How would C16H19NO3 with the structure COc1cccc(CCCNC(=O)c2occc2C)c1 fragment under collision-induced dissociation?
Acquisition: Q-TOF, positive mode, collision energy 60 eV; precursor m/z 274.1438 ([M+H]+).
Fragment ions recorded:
m/z 121.0656 (13) C8H9O+
m/z 109.0291 (100) C6H5O2+
m/z 106.0423 (2) C7H6O+
m/z 91.0549 (28) C7H7+
m/z 81.0346 (9) C5H5O+
m/z 78.0470 (11) C6H6+
m/z 77.0396 (8) C6H5+
m/z 65.0399 (2) C5H5+
Ion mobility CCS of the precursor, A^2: 157.8
